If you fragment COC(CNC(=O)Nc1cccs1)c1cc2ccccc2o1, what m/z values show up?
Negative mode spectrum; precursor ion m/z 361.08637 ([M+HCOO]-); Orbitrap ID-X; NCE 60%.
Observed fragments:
41.99798  100.0 CNO-
44.99764  29.9
98.00632  20.5 C4H4NS-
131.04941  32.0 C9H7O-
149.99959  3.4
158.06015  44.3 C10H8NO-
